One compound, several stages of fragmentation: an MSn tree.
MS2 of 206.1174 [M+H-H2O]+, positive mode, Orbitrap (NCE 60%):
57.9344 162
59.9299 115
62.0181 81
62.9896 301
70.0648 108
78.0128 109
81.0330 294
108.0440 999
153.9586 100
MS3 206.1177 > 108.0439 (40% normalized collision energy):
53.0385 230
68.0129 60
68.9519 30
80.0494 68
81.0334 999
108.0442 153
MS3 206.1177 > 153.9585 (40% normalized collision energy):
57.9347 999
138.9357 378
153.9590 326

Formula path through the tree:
C12H16NO2+ -(C6H10O)-> C6H6NO+
FORMULA: C12H17NO3
SMILES: CCOc1ccc(NC(=O)CC(C)O)cc1
NAME: Bucetin
